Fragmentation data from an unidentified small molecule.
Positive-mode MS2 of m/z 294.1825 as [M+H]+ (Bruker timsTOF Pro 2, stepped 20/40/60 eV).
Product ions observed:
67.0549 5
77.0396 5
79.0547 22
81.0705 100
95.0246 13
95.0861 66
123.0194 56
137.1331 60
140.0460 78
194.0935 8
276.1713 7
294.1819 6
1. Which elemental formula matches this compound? C15H23N3O3
2. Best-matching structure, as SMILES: CC(C)C(NC(=O)c1ccc(=O)[nH]n1)C1(CO)CCCC1
